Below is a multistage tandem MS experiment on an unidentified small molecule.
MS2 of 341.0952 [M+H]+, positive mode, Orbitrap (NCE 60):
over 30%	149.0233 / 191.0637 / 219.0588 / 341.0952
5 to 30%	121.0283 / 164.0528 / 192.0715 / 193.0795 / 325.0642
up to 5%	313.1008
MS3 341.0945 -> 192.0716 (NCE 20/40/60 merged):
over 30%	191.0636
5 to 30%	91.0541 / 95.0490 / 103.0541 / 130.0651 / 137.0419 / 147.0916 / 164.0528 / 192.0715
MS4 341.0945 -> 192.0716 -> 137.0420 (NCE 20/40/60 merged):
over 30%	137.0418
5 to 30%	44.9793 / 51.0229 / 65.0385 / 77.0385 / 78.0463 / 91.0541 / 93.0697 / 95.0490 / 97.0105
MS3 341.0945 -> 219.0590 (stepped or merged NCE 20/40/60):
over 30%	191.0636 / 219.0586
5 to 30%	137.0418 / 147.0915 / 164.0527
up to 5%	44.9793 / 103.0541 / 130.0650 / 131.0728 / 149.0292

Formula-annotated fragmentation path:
C18H17N2O3S+ -(C8H5O3)-> C10H12N2S+
C18H17N2O3S+ -(C7H6O2)-> C11H11N2OS+
What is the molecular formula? C18H16N2O3S. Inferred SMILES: Cc1nc2sc(C(=O)c3ccc4c(c3)OCO4)c(N)c2c(C)c1C.
